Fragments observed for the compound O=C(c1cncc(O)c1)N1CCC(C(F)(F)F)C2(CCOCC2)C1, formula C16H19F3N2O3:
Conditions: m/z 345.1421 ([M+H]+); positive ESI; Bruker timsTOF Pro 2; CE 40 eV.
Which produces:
- 122.0246 / 100
- 94.0294 / 29
- 345.1422 / 27 = C16H20F3N2O3+
- 124.0405 / 17
- 206.1153 / 7 = C10H15F3N+
- 224.1262 / 2 = C10H17F3NO+
